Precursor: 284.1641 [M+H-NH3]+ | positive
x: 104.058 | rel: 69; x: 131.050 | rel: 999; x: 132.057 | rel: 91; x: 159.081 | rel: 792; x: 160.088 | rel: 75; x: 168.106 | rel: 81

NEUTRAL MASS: 300.1838
CANDIDATE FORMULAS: C18H24N2O2 (-1.4 ppm), C9H26FN6O2P (-1.7 ppm), C13H24F4N2O (+3.0 ppm), C11H24N8S (-3.6 ppm), C16H29O3P (-6.9 ppm); 18 CHNOPSFCl formulas within 10 ppm
FORMULA: C18H24N2O2
FRAGMENTS: 160.088 C11H12O+, 159.081 C11H11O+, 132.057 C9H8O+, 131.050 C9H7O+
SMILES: NC(=O)C1CCCC(NC(=O)c2ccc(C3CCC3)cc2)C1
INSTRUMENT: Bruker timsTOF Pro 2
COLLISION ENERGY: 40 eV
CCS: 168.3
